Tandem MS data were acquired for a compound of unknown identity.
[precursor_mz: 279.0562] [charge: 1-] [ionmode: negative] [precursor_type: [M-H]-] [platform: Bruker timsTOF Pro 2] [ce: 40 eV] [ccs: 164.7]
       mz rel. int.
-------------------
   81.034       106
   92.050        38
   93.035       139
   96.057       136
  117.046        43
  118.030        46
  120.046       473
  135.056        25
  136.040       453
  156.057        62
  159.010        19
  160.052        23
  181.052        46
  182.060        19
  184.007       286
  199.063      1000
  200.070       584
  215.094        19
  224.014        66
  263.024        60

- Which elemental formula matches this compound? C11H12N4O3S
- What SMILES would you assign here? Cn1ccc(NS(=O)(=O)c2ccc(C(N)=O)cc2)n1
